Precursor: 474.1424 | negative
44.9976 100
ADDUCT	[M+HCOO]-
NEUTRAL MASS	429.1446
FORMULA	C18H22F3N5O2S
GROUPS	sulfonamide; pyridine; pyrrolidine; imidazole; trifluoromethyl
SMILES	CC(C)n1cnc(S(=O)(=O)N2CCC3CN(c4ccc(C(F)(F)F)cn4)CC32)c1
INSTRUMENT	Orbitrap ID-X
COLLISION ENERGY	60% (normalized)
